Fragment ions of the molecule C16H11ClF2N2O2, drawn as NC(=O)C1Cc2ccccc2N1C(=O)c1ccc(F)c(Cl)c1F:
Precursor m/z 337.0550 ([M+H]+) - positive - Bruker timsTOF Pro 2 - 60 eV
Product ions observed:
30-100%: 146.9818 [C6H2ClF2+], 174.9761 [C7H2ClF2O+]
5-30%: 96.9821, 112.0109 [C6H2F2+], 174.9839, 175.9916, 176.9669, 177.9774
0-5%: 112.0141
Ion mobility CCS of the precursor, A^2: 167.3
